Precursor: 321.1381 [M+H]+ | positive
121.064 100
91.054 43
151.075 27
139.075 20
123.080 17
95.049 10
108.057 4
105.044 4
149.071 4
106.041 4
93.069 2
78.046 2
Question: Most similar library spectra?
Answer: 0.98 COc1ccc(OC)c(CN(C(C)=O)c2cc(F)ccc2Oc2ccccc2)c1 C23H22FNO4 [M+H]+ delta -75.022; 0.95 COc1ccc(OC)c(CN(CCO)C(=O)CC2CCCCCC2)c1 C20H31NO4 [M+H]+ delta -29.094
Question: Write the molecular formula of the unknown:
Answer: C15H20N4O2S
Question: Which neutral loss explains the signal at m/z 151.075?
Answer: C6H10N4S
Question: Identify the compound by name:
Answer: 1-[(2,5-dimethoxyphenyl)methyl]-4-(1,3,4-thiadiazol-2-yl)piperazine
Question: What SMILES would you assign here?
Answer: COc1ccc(OC)c(CN2CCN(c3nncs3)CC2)c1
Question: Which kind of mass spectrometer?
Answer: Orbitrap ID-X
Question: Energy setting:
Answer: NCE 60
